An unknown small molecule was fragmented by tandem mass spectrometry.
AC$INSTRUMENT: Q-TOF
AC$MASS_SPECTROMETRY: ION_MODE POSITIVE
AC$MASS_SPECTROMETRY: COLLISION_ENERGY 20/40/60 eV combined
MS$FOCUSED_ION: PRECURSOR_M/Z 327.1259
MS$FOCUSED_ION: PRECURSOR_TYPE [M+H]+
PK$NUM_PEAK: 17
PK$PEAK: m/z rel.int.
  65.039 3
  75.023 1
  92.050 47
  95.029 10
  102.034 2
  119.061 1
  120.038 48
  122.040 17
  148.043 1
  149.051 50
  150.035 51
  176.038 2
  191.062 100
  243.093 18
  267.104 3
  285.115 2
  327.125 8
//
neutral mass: 326.1179
precursor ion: C17H16FN4O2+
fragments: 243.093 C14H12FN2O+, 191.062 C10H8FN2O+, 150.035 C8H5FNO+, 149.051 C8H6FN2+, 122.040 C7H5FN+, 95.029 C6H4F+, 92.050 C6H6N+
formula: C17H15FN4O2
rdbe: 12
groups: amide; benzene ring; pyridine; aryl fluoride
name: N-[(2-fluorophenyl)(5-methyl-1,2,4-oxadiazol-3-yl)methyl]-6-methylpyridine-2-carboxamide
smiles: Cc1cccc(C(=O)NC(c2noc(C)n2)c2ccccc2F)n1
